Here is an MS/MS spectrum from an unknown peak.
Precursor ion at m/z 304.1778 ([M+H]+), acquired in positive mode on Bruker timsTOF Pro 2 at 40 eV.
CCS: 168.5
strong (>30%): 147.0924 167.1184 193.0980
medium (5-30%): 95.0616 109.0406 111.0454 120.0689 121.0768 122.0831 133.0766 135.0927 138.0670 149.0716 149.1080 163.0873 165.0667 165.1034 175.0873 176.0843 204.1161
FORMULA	C15H21N5O2
SMILES	Cc1cc(NC(=O)C2CCCOC2c2nccn2C)nn1C
